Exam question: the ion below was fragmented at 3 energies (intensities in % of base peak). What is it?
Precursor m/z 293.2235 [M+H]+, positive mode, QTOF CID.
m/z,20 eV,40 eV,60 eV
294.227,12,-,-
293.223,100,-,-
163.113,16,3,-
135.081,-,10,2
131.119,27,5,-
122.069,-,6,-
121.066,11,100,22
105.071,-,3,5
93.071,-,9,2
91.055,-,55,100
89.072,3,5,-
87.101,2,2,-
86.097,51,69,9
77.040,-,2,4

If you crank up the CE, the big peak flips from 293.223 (C17H29N2O2+) to 91.055 (C7H7+).
1. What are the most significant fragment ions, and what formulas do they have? 163.113 C11H15O+, 131.119 C6H15N2O+, 121.066 C8H9O+, 91.055 C7H7+, 86.097 C5H12N+
2. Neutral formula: C17H28N2O2
3. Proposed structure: COc1ccccc1CC(C)(C)NC(=O)CN(C)C(C)C
